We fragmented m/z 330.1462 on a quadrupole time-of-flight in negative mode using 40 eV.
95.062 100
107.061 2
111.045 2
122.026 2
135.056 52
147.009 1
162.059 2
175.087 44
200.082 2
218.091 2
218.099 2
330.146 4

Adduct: [M-H]-
Formula: C17H21N3O4
Precursor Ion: C17H20N3O4-
Smiles: Cc1cc(C)n(Cc2ccc(C(=O)NC3(CC(=O)O)CCC3)o2)n1
